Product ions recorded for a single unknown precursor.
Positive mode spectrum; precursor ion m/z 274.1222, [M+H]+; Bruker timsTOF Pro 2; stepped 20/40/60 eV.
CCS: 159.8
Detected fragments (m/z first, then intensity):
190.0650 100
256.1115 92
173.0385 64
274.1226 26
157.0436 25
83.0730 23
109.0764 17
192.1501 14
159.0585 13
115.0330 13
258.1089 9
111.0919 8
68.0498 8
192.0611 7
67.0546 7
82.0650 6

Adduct [M+H]+ -> M = 274.1222 - 1.0073 = 273.1149 Da
The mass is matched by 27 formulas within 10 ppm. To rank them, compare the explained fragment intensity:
C11H19N3O3S +0.8 ppm, 98%
C9H21FNO5P +2.9 ppm, 82%
C9H13F2N7O -0.1 ppm, 80%
C11H16F5NO -1.0 ppm, 74%
C19H15NO -1.6 ppm, 74%
No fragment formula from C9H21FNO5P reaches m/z 111.0919, yet C11H19N3O3S explains it as C6H11N2+.
The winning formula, C11H19N3O3S, shows a +0.8 ppm deviation and RDBE 4.
Working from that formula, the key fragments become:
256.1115 C11H18N3O2S+, loss of water (H2O)
190.0650 C6H12N3O2S+, loss of C5H8O
173.0385 C6H9N2O2S+, loss of C5H11NO
157.0436 C6H9N2OS+, loss of C5H11NO2
115.0330 C4H7N2S+, loss of C7H13NO3
109.0764 C6H9N2+, loss of C5H11NO3S
83.0730 C5H9N+, loss of C6H11N2O3S
Candidate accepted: S(=O)(=O)(NC1CC(C)(O)C1)c1cn(CC)c(C)n1, C11H19N3O3S.
